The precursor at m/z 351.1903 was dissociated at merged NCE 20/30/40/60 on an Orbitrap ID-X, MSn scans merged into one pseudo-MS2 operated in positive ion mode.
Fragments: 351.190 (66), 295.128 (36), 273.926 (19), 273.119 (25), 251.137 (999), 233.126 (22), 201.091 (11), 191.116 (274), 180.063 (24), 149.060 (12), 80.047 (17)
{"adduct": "[M+Na]+", "formula": "C16H28N2O5", "class": "Amino acids, peptides, and analogues", "smiles": "O=C(C)OC(C(=O)NC1CC1)C(CCC)NC(=O)OC(C)(C)C"}
